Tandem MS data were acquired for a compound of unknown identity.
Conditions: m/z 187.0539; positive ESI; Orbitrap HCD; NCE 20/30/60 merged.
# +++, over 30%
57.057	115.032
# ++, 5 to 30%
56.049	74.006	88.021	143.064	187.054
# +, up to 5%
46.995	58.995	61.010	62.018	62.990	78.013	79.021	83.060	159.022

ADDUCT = [M+H]+
FRAGMENTS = 159.022 C5H7N2O2S+; 143.064 C6H11N2S+; 115.032 C4H7N2S+
NEUTRAL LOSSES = C2H4 (ethylene) to 159.022, CO2 (carbon dioxide) to 143.064
FORMULA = C7H10N2O2S
SMILES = CCOC(=O)n1ccn(C)c1=S
NAME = Carbimazole
